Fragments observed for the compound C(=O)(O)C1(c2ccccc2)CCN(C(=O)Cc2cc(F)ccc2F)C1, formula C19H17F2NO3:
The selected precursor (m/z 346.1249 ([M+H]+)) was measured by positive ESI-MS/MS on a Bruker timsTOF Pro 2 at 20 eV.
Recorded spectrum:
- tall [30-100%]: 146.097	300.120 [C18H16F2NO+]	346.126 [C19H18F2NO3+]
- medium [5-30%]: 192.103
- short [0-5%]: 127.036 [C7H5F2+]
CCS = 177.7
